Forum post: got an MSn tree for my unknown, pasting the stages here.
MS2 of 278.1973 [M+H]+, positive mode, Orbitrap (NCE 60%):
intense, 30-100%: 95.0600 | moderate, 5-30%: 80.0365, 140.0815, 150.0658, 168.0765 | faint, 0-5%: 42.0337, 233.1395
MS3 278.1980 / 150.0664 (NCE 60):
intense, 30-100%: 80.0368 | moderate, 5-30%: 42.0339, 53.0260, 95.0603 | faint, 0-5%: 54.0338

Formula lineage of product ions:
C14H24N5O+, minus C7H16N2 gives C7H8N3O+
Formula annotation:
C14H23N5O
Which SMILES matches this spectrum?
O=C(c1cnc(N(C)C)cn1)N1CCCC(N(C)C)C1
